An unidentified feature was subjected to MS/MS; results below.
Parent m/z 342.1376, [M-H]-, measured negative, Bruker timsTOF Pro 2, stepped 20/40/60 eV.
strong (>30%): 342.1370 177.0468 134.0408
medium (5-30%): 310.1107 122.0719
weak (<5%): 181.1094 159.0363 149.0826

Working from [M-H]-: M = 342.1376 + 1.0073 = 343.1449 Da.
The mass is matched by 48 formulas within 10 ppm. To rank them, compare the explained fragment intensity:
C17H18FN5O2 +1.2 ppm, 97%
C10H26N5O4PS +1.6 ppm, 97%
C14H19F2N5O3 -2.1 ppm, 87%
C11H26ClN5O3S +1.1 ppm, 86%
C12H21N7O3S +6.5 ppm, 84%
Fragment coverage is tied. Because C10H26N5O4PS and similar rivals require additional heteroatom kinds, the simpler C17H18FN5O2 is chosen (+1.2 ppm; RDBE 11).
What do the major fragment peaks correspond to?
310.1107 C16H13FN5O-, loss of methanol (CH4O)
177.0468 C9H6FN2O-, loss of C8H11N3O
149.0826 C7H9N4-, loss of C10H8FNO2
134.0408 C8H5FN-, loss of C9H12N4O2
122.0719 C6H8N3-, loss of C11H9FN2O2
Substructure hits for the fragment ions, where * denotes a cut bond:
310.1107 *C1CC(c2nc(C)n[nH]2)N(C(=O)c2cc3cc(F)ccc3[nH]2)C1
177.0468 *N(*)C(=O)c1cc2cc(F)ccc2[nH]1
149.0826 *C1CC(c2nc(C)n[nH]2)N(*)C1
134.0408 *c1cc2cc(F)ccc2[nH]1
Conclusion: 5-fluoro-2-[(2S,4R)-4-methoxy-2-(3-methyl-1H-1,2,4-triazol-5-yl)pyrrolidine-1-carbonyl]-1H-indole, C17H18FN5O2, c1(F)ccc2[nH]c(C(=O)N3CC(OC)CC3c3nc(C)n[nH]3)cc2c1.
The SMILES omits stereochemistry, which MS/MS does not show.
